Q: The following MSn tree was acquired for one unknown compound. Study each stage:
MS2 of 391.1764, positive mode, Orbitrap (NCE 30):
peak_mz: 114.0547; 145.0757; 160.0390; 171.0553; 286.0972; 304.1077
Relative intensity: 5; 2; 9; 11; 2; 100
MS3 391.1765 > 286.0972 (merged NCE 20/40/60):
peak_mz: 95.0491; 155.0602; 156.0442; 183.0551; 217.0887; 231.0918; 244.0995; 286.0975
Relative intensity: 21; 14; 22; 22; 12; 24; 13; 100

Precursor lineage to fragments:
C22H23N4O3+ -(C4H11NO2)-> C18H12N3O+
Anyone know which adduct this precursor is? [M+H]+
Provide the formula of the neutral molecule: C22H22N4O3
2D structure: Cc1c(NC(=O)c2cnn(-c3ccccc3)c2)cccc1C(=O)N1CCOCC1
